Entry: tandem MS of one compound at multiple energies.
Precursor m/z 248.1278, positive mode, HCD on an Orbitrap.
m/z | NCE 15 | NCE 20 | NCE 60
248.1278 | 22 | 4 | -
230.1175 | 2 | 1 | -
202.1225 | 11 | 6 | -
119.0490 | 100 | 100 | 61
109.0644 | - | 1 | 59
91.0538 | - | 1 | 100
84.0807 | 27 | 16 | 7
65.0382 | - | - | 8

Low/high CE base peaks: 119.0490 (C8H7O+) / 91.0538 (C7H7+).
adduct: [M+H]+
fragments: 202.1225 C13H16NO+; 119.0490 C8H7O+; 91.0538 C7H7+; 84.0807 C5H10N+
formula: C14H17NO3
smiles: Cc1cccc(C(=O)N2CCCCC2C(=O)O)c1
name: 1-(3-METHYLBENZOYL)PIPERIDINE-2-CARBOXYLIC ACID
